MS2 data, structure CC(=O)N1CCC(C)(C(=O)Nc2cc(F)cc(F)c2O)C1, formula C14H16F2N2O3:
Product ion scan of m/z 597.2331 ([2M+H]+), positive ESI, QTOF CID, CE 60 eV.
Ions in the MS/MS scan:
84.0816:100 126.0910:46 85.0761:26 129.1178:3
Ion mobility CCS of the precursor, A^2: 223.2
